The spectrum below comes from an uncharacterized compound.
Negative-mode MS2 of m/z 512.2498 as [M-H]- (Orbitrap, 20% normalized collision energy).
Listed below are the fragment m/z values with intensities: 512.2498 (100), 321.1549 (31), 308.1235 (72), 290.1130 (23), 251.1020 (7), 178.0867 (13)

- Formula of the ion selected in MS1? C26H34N5O6-
- Give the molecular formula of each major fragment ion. 178.0867 C10H12NO2-
- Ion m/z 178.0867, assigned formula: C10H12NO2-
- What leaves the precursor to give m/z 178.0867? C16H22N4O4
- What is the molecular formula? C26H35N5O6
- Unsaturation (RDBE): 12
- Structural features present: amide; phenol; alcohol; primary amine; benzene ring
- Name: DAMGO
- Any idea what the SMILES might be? c1cc(O)ccc1CC(N)C(=O)NC(C)C(=O)NCC(=O)N(C)C(Cc1ccccc1)C(=O)NCCO
